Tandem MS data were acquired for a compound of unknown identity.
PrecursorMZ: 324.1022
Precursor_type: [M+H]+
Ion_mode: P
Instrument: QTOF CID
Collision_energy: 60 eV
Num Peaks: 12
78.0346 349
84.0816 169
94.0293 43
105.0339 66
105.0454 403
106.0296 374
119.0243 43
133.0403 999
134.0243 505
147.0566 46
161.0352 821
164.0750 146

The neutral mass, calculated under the [M+H]+ assumption, is 324.1022 - 1.0073 = 323.0949 Da.
Accurate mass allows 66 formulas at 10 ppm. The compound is C14H17N3O4S (+2.9 ppm, 8 rings plus double bonds).
Fragment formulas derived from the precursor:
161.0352 C8H5N2O2+, loss of C6H13NO2S
133.0403 C7H5N2O+, loss of C7H13NO3S
105.0454 C6H5N2+, loss of C8H13NO4S
84.0816 C5H10N+, loss of C9H8N2O4S
78.0346 C5H4N+, loss of C9H14N2O4S
This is 3-(furan-3-yl)-4-[3-(methanesulfonylmethyl)pyrrolidine-1-carbonyl]-1H-pyrazole (C14H17N3O4S): CS(=O)(=O)CC1CCN(C(=O)c2c[nH]nc2-c2ccoc2)C1
